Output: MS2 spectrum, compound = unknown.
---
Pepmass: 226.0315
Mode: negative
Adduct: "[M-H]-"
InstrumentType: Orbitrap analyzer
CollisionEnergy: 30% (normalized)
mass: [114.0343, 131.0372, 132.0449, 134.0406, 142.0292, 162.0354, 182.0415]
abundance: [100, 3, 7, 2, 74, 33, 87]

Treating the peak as [M-H]- leaves a neutral of 226.0315 + 1.0073 = 227.0388 Da.
5 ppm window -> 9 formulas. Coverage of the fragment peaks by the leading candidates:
C6H6FN7S -0.7 ppm, 33%
C5H8ClF2N5O +1.0 ppm, 72%
C13H6FNO2 +2.3 ppm, 69%
C10H7F2NO3 -2.7 ppm, 100%
m/z 182.0415 -> C9H6F2NO- (from C10H7F2NO3); no match within C5H8ClF2N5O.
Result: C10H7F2NO3 explains the most MS/MS signal at -2.7 ppm, RDBE 7.
Formulas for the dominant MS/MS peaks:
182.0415 C9H6F2NO-, loss of carbon dioxide (CO2)
162.0354 C9H5FNO-, loss of CHFO2
142.0292 C9H4NO-, loss of CH2F2O2
132.0449 C8H6NO-, loss of C2F2O2
131.0372 C8H5NO-, loss of C2HF2O2
114.0343 C8H4N-, loss of C2H2F2O3
Possible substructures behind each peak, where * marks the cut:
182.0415 *c1cc2c(OC(F)F)cccc2[nH]1
142.0292 *C(=O)c1cc2c(*)cccc2[nH]1
132.0449 *Oc1cccc2[nH]c(*)cc12
131.0372 *Oc1cccc2[nH]c(*)cc12
The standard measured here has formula C10H7F2NO3 and structure O=C(O)c1cc2c(OC(F)F)cccc2[nH]1.
